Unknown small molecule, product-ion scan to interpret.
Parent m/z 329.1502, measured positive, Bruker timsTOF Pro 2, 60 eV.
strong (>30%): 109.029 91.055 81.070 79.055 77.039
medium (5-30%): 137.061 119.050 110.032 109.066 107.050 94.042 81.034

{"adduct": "[M+H]+", "formula": "C18H20N2O4", "smiles": "CNC(=O)C1CN(C(=O)c2occc2C(C)C)c2ccccc2O1"}
